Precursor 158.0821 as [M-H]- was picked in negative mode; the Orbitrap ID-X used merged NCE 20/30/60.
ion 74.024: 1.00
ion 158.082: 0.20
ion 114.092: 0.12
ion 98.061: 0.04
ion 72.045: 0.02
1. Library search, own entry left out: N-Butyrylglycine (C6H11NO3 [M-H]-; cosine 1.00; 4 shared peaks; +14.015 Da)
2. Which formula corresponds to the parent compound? C7H13NO3
3. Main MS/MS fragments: 114.092 C6H12NO-; 98.061 C5H8NO-; 74.024 C2H4NO2-
4. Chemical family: Organic acids and derivatives > Carboxylic acids and derivatives > Amino acids, peptides, and analogues
5. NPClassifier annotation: Amino acids and Peptides / Small peptides / Dipeptides
6. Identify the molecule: N-Isovaleroylglycine
7. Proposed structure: N(CC(=O)O)C(=O)CC(C)C
8. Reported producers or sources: Homo sapiens
